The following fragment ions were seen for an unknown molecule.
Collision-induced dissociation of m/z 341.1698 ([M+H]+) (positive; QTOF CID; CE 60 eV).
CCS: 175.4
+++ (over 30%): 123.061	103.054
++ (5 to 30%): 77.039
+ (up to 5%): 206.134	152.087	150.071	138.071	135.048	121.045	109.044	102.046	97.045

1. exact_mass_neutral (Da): 340.1621
2. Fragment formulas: 206.134 C13H17FN+; 123.061 C8H8F+; 103.054 C8H7+; 77.039 C6H5+
3. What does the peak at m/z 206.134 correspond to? C13H17FN+
4. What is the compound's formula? C17H25FN2O2S
5. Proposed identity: 4-{1-[2-(2-fluorophenyl)ethyl]piperidin-4-yl}-1lambda6-thiomorpholine-1,1-dione
6. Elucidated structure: O=S1(=O)CCN(C2CCN(CCc3ccccc3F)CC2)CC1
